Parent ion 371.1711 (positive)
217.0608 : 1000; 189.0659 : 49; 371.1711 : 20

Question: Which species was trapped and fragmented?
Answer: [M+H]+
Question: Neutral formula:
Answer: C19H22N4O4
Question: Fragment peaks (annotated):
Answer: 217.0608 C11H9N2O3+, 189.0659 C10H9N2O2+
Question: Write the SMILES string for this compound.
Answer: COc1ccc2c(=O)n(CC(=O)N3CCN(C(=O)C4CC4)CC3)cnc2c1
Question: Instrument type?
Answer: Orbitrap ID-X
Question: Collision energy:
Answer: NCE 20%
